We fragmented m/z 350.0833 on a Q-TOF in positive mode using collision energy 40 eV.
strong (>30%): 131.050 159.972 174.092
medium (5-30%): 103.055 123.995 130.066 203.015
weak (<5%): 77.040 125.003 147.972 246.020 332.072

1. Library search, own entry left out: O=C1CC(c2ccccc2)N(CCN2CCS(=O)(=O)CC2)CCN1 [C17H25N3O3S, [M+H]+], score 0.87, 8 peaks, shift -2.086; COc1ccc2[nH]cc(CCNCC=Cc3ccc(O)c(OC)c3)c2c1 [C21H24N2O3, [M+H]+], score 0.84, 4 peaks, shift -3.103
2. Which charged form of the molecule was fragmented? [M+H]+
3. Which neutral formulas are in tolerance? C12H14ClF2N5O3 (+2.0 ppm), C17H17Cl2N3O (+3.3 ppm), C8H21ClN5O4PS (+5.7 ppm), C11H15F4NO7 (-7.0 ppm); 101 CHNOPSFCl formulas within 10 ppm
4. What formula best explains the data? C17H17Cl2N3O
5. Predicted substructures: lactam, tertiary amine, benzene ring, pyridine, aryl chloride
6. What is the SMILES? O=C1CC(c2ccccc2)N(Cc2ncc(Cl)cc2Cl)CCN1
